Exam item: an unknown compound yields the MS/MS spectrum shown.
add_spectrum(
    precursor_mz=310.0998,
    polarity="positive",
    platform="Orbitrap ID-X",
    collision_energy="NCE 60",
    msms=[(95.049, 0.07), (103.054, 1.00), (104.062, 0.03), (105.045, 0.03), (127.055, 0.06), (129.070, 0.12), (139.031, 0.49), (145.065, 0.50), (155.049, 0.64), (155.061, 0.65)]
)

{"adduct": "[M+H]+", "neutral_mass": "309.0920", "precursor_ion": "C19H17ClNO+", "fragments": "155.049 C11H7O+, 139.031 C8H8Cl+, 129.070 C10H9+, 127.055 C10H7+, 103.054 C8H7+", "formula": "C19H16ClNO", "rdbe": "12", "groups": "amide, benzene ring, aryl chloride", "smiles": "c12ccccc1cccc2C(=O)NCCc1cccc(Cl)c1", "name": "N-[2-(3-chlorophenyl)ethyl]-1-naphthamide"}
